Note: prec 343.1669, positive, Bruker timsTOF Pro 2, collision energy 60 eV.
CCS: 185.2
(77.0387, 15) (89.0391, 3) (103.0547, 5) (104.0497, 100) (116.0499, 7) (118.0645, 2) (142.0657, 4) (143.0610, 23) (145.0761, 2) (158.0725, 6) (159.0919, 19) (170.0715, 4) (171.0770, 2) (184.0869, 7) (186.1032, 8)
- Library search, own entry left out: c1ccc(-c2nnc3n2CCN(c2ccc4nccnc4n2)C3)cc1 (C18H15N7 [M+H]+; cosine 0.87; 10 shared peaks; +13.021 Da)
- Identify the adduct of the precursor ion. [M+H]+
- Neutral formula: C20H18N6
- Fragmentation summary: 186.1032 C11H12N3+; 184.0869 C11H10N3+; 170.0715 C10H8N3+; 158.0725 C9H8N3+; 143.0610 C9H7N2+; 77.0387 C6H5+
- Marker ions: 77.0387 = phenyl
- Proposed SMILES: Cc1ccc2ncnc(N3CCn4c(nnc4-c4ccccc4)C3)c2c1
